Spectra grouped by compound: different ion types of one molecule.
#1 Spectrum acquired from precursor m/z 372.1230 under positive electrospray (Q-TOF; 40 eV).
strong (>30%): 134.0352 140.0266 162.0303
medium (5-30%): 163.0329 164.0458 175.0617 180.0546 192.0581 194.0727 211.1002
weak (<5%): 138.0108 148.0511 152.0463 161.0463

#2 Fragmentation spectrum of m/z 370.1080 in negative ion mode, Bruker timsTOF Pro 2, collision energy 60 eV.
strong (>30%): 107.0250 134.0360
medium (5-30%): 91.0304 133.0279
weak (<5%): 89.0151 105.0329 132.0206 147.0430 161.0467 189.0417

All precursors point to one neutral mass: 371.1157 from 372.1230 as [M+H]+; 371.1153 from 370.1080 as [M-H]-.
formula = C18H18ClN5O2
fragments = from the [M+H]+ precursor, 194.0727 C11H13ClN+; 164.0458 C7H6N3O2+; 162.0303 C7H4N3O2+; 140.0266 C7H7ClN+; 134.0352 C6H4N3O+
smiles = O=C(NCC1CCN(c2ccccc2Cl)C1)c1ccc2[nH]c(=O)[nH]c2n1
name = N-{[1-(2-chlorophenyl)pyrrolidin-3-yl]methyl}-2-oxo-1H,2H,3H-imidazo[4,5-b]pyridine-5-carboxamide
